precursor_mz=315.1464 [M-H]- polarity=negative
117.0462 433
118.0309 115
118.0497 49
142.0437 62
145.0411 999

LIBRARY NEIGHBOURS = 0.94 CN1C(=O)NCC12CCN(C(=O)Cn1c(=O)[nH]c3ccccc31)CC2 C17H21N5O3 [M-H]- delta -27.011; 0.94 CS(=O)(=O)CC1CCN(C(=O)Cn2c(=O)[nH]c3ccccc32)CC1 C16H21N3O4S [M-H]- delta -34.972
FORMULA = C16H20N4O3
FRAGMENTS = 145.0411 C8H5N2O-, 118.0309 C7H4NO-, 117.0462 C7H5N2-
RDBE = 9
SMILES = CN(C)C(=O)C1CCCN1C(=O)Cn1c(=O)[nH]c2ccccc21
INSTRUMENT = Bruker timsTOF Pro 2
COLLISION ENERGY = 60 eV
CCS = 178.9
